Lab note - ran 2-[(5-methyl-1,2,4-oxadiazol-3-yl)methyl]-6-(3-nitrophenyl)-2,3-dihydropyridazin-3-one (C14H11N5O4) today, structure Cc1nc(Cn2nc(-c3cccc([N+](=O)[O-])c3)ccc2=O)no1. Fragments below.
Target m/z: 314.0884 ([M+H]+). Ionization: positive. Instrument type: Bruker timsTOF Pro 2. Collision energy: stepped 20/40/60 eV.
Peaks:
strong (>30%): 244.084 286.094
medium (5-30%): 102.047 115.054 128.051 129.058 143.062 144.069 155.061 156.068 157.053 160.040 172.065 183.055 190.062 203.046 218.057 230.057 272.080 314.089
Ion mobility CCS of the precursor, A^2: 173.0
